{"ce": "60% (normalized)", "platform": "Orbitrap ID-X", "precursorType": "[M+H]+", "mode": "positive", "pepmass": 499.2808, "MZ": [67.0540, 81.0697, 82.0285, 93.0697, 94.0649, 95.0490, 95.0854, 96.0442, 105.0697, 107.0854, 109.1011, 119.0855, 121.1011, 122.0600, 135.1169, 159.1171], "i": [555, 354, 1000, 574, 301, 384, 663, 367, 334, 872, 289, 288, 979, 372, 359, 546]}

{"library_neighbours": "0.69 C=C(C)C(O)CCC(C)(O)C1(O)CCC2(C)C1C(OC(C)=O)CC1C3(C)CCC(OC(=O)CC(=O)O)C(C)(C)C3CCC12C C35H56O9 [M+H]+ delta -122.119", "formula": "C28H38N2O6", "groups": "lactone", "smiles": "CC1=CC(C)CC(C)C(Cc2cnco2)OC(=O)C(C)=CC(C)CC(C)C(Cc2cnco2)OC1=O", "name": "FW-04-806", "main_genus": "Streptomyces"}
